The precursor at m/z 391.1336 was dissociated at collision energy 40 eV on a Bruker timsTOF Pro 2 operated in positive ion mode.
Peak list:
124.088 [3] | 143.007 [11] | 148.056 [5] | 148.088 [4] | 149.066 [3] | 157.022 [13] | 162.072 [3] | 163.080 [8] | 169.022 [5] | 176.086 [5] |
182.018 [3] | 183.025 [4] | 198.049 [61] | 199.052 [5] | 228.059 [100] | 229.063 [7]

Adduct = [M+H]+
Formula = C19H20ClFN4O2
Smiles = Cc1c(-c2cc(CN3CCOC(c4ccc(F)c(Cl)c4)C3)on2)cnn1C
